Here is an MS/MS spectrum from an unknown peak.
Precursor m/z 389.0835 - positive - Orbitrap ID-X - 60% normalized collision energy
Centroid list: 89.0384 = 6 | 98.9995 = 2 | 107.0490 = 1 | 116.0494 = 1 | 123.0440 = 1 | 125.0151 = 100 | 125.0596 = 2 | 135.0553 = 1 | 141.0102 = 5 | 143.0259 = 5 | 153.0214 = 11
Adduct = [M+H]+
Formula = C18H17ClN4O2S
Smiles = Cc1ccc(Cl)cc1S(=O)(=O)N1CC(n2cc(-c3ccccc3)nn2)C1
